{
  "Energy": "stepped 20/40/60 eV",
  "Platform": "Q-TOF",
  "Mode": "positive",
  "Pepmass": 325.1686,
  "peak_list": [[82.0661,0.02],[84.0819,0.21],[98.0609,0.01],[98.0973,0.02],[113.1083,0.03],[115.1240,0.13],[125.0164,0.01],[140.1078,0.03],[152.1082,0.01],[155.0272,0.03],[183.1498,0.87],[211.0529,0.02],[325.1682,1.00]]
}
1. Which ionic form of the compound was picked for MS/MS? [M+H]+
2. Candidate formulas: C13H26FN2O4P (-0.3 ppm), C17H25ClN2O2 (+2.7 ppm), C15H21F5N2 (-3.6 ppm), C13H23F3N4S (+5.5 ppm), C10H19F3N8O (-6.4 ppm); 34 CHNOPSFCl formulas within 10 ppm
3. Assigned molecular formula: C17H25ClN2O2
4. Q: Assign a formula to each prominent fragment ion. 183.1498 C10H19N2O+, 155.0272 C8H8ClO+, 115.1240 C6H15N2+, 113.1083 C6H13N2+, 84.0819 C5H10N+
5. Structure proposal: CNCC1CCN(C(=O)CCCOc2ccc(Cl)c(C)c2)C1
